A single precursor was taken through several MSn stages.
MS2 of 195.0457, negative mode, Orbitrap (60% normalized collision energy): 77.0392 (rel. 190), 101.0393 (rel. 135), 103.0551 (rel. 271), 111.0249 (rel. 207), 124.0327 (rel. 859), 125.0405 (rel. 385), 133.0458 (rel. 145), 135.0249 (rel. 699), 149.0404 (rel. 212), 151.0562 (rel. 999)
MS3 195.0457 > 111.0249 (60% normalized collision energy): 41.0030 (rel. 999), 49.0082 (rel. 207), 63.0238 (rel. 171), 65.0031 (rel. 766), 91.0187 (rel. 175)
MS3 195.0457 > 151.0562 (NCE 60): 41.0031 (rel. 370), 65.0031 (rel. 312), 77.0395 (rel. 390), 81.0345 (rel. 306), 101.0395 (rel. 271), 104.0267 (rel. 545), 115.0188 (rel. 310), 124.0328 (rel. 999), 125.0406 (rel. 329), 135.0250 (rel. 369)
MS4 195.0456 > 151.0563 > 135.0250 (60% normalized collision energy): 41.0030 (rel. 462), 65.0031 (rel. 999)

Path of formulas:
C10H8FO3- -(C4H4O2)-> C6H4FO-
C10H8FO3- -(CO2)-> C9H8FO- -(CH4)-> C8H4FO-
Adduct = [M-H]-
Formula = C10H9FO3
Smiles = O=C(O)C1CCc2cc(F)ccc2O1
